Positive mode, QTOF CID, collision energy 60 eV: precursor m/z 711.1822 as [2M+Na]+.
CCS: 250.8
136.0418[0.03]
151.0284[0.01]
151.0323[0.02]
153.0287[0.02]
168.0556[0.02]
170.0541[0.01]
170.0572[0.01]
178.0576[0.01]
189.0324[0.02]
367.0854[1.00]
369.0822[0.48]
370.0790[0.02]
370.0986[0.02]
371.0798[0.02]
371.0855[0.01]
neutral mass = 344.0961
formula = C15H21ClN2O3S
rdbe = 6
smiles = CCN(CC)S(=O)(=O)CC(=O)NC1CC1c1cccc(Cl)c1
